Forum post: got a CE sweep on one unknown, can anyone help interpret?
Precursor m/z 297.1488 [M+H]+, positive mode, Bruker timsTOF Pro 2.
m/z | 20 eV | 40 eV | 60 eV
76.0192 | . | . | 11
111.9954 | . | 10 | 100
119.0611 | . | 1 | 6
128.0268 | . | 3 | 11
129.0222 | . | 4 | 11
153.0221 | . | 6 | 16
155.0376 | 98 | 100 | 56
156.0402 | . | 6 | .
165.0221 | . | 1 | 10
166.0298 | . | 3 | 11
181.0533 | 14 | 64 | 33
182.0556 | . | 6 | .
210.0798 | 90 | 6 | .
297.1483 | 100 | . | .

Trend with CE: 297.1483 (C14H22ClN4O+) dominant early, 111.9954 (C5H3ClN+) dominant late.
Question: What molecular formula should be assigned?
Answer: C14H21ClN4O
Question: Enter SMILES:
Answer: CCCNC(=O)CN1CCN(c2cc(Cl)ccn2)CC1
